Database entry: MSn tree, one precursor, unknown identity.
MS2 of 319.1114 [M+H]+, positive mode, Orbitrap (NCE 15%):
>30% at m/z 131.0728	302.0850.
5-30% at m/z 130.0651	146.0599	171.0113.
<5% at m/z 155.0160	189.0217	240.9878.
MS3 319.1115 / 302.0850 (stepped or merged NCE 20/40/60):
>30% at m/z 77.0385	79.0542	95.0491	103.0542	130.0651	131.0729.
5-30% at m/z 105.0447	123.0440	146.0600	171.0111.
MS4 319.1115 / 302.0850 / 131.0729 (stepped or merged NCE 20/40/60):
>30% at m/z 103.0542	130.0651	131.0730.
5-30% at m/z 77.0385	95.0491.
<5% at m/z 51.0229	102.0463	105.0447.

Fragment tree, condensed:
C16H19N2O3S+, minus H3N gives C16H16NO3S+, minus C7H7O3S gives C9H9N+
1. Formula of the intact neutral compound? C16H18N2O3S
2. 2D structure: COc1ccccc1S(=O)(=O)NC1Cc2ccccc2C1N
